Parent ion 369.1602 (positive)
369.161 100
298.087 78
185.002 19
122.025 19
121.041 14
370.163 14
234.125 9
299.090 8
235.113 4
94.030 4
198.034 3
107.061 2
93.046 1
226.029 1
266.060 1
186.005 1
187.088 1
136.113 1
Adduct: [M+H]+
Neutral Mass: 368.1518
Candidate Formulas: C15H29ClN2O4S (-2.0 ppm), C16H24N4O4S (+3.0 ppm), C10H24ClF3N6O3 (-5.8 ppm), C11H22F2N8O2S (-6.9 ppm), C20H16N8 (+8.5 ppm); 82 CHNOPSFCl formulas within 10 ppm
Formula: C16H24N4O4S
Fragments: 298.087 C12H16N3O4S+; 234.125 C12H16N3O2+; 185.002 C6H5N2O3S+; 121.041 C6H5N2O+; 94.030 C5H4NO+
Smiles: COC1CC(CN2CCCC2)N(C(=O)c2ccc(S(N)(=O)=O)nc2)C1
Instrument: Bruker timsTOF Pro 2
Collision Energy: 20/40/60 eV combined
Ccs: 194.2
